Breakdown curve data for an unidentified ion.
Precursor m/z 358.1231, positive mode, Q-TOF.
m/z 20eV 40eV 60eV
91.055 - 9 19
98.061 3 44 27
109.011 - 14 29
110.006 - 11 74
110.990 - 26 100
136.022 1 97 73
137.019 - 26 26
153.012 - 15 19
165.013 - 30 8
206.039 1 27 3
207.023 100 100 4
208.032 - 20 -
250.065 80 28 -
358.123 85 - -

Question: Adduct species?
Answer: [M+H]+
Question: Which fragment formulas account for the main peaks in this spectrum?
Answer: 250.065 C11H12N3O2S+, 206.039 C9H8N3OS+, 165.013 C7H5N2OS+, 153.012 C6H5N2OS+, 98.061 C5H8NO+, 91.055 C7H7+
Question: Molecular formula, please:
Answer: C18H19N3O3S
Question: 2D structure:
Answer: Cc1ccccc1OCCNC(=O)CCc1nnc(-c2ccsc2)o1
